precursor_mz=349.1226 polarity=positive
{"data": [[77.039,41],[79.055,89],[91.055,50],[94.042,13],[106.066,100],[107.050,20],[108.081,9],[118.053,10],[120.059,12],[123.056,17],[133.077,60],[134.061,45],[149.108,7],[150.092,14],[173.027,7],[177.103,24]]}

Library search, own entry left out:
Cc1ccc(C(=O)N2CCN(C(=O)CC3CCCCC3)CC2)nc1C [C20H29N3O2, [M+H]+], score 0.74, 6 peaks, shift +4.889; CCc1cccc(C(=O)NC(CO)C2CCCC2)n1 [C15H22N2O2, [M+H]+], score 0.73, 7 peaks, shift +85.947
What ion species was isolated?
[M+H]+
Candidate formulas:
C14H21FN2O5S (-0.6 ppm), C17H20N2O4S (+2.7 ppm), C9H19ClF2N6O4 (+8.3 ppm), C12H25ClO9 (-9.7 ppm); 95 CHNOPSFCl formulas within 10 ppm
Molecular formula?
C17H20N2O4S
Give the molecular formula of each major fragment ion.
134.061 C8H8NO+; 133.077 C8H9N2+; 106.066 C7H8N+; 91.055 C7H7+; 79.055 C6H7+
Loss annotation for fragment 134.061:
C9H13NO3S
Degrees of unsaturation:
9
Structural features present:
amide, sulfone, nitrile, benzene ring
Name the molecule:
5-cyano-N-[2-(4-methanesulfonylphenoxy)ethyl]spiro[2.3]hexane-5-carboxamide
In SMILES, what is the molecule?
CS(=O)(=O)c1ccc(OCCNC(=O)C2(C#N)CC3(CC3)C2)cc1
MS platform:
Bruker timsTOF Pro 2
CE:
40 eV
CCS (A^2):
177.2
